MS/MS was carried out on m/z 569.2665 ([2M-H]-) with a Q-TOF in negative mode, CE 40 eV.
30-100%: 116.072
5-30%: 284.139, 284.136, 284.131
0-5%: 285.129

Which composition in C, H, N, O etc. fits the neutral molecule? C17H19NO3
What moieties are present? carboxylic acid; amide; benzene ring
Which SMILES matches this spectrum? CC(C)C(NC(=O)Cc1cccc2ccccc12)C(=O)O
